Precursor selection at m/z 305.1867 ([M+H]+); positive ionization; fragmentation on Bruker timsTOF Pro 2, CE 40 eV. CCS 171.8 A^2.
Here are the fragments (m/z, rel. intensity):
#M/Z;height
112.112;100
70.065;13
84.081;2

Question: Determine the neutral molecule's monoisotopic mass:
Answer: 304.1787
Question: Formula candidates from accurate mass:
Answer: C17H24N2O3 (+2.4 ppm), C15H29O4P (-3.0 ppm), C12H24F4N2O2 (+6.7 ppm), C14H28N2O3S (-8.7 ppm), C12H22F2N6O (-9.5 ppm); 15 CHNOPSFCl formulas within 10 ppm
Question: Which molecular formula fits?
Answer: C17H24N2O3
Question: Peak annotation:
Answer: 112.112 C7H14N+, 70.065 C4H8N+
Question: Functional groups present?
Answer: carboxylic acid, amide, tertiary amine, benzene ring, pyrrolidine
Question: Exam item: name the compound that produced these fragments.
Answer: 4-{2-[(1-propylpyrrolidin-2-yl)formamido]ethyl}benzoic acid
Question: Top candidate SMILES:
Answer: C(=O)(O)c1ccc(CCNC(=O)C2CCCN2CCC)cc1
